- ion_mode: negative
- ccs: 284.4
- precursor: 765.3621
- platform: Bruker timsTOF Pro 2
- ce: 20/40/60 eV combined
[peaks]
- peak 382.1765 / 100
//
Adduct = [2M-H]-
Formula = C21H25N3O4
Fragments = 382.1765 C21H24N3O4-
